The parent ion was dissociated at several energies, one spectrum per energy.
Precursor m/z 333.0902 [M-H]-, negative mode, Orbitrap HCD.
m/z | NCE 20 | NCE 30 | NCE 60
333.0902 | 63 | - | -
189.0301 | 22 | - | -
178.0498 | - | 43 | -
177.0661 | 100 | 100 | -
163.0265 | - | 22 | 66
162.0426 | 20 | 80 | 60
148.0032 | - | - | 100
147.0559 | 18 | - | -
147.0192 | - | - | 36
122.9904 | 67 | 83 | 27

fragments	178.0498 C9H8NO3-; 177.0661 C9H9N2O2-; 147.0559 C8H7N2O-; 122.9904 C6H3OS-
formula	C16H18N2O4S
smiles	c1(OC)cc(C=NNC(=O)Cc2cccs2)c(OC)cc1OC
